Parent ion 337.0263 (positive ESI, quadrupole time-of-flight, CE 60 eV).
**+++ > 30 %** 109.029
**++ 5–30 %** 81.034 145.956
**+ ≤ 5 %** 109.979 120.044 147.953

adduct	[M+H]+
formula	C14H10Cl2N4O2
smiles	Cc1ccoc1C(=O)Nc1cnn(-c2ncc(Cl)cc2Cl)c1
